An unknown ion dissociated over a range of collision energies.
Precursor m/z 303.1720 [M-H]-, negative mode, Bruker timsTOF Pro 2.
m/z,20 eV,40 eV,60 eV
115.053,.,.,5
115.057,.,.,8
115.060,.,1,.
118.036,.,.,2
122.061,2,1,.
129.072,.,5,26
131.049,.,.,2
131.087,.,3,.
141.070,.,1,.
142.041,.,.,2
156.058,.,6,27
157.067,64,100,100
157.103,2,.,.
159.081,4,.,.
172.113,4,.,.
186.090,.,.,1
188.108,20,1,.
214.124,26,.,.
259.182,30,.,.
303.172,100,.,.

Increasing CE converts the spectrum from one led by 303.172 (C17H23N2O3-) to one led by 157.067 (C11H9O-).
- Which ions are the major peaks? 259.182 C16H23N2O-, 214.124 C14H16NO-, 188.108 C12H14NO-, 157.067 C11H9O-, 156.058 C11H8O-, 129.072 C10H9-
- what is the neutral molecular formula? C17H24N2O3
- Which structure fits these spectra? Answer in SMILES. Cc1ccccc1C1CC1C(=O)N(CCN(C)C)CC(=O)O
